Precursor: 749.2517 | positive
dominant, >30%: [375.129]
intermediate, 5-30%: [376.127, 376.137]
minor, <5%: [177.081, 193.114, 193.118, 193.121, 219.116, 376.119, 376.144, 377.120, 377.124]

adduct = [2M+H]+
formula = C18H19FN4O2S
smiles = O=S1(=O)NC(CN2CCN(c3ccc(F)cc3)CC2)=Nc2ccccc21
instrument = Bruker timsTOF Pro 2
collision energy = 40 eV
ccs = 276.8
